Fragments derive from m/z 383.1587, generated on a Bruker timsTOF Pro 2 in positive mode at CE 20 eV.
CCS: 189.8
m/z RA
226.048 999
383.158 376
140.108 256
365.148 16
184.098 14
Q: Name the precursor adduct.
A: [M+H]+
Q: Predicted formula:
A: C19H21F3N2O3
Q: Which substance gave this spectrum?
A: 3-{1-[1-methyl-5-(trifluoromethyl)-1H-indole-2-carbonyl]piperidin-2-yl}propanoic acid
Q: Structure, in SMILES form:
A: Cn1c(C(=O)N2CCCCC2CCC(=O)O)cc2cc(C(F)(F)F)ccc21
